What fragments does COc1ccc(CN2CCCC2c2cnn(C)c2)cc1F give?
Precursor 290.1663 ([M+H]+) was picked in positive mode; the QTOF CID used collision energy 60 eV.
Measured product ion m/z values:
139.0561 100 C8H8FO+
77.0397 40
96.0380 38 C6H5F+
105.0344 25 C7H5O+
109.0458 15 C7H6F+
124.0327 13
91.0553 7
95.0301 4 C6H4F+
83.0303 3 C5H4F+
